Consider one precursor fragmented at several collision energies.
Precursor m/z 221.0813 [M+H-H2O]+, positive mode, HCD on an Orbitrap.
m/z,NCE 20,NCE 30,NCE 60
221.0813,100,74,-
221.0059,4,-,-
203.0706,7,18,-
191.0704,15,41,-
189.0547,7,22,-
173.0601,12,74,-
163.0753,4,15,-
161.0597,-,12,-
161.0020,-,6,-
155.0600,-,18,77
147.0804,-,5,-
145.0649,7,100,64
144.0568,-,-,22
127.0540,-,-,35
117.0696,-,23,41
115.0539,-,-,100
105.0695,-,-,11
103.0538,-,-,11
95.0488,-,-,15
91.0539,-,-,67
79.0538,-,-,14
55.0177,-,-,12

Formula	C12H14O5
Smiles	COc1cc2c(c(O)c1CO)C(=O)CCC2O
